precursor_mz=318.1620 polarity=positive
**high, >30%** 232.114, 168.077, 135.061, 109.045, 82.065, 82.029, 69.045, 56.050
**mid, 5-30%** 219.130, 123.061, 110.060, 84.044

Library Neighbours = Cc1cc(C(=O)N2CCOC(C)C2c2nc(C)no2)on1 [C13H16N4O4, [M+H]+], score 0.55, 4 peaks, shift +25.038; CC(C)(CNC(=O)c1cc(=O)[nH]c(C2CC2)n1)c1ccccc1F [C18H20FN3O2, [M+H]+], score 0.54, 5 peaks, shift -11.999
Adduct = [M+H]+
Neutral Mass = 317.1540
Candidate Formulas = C12H23F4N3S (-0.5 ppm), C17H20FN3O2 (+2.4 ppm), C15H25FNO3P (-2.8 ppm); 15 CHNOPSFCl formulas within 5 ppm
Formula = C17H20FN3O2
Fragments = 168.077 C7H10N3O2+; 135.061 C9H8F+; 56.050 C3H6N+
Diagnostic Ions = 109.045 = fluorobenzyl
Smiles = c1(C2CCN(c3cc(=O)n(C)c(=O)n3C)CC2)cccc(F)c1
Instrument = Orbitrap ID-X
Collision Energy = NCE 60
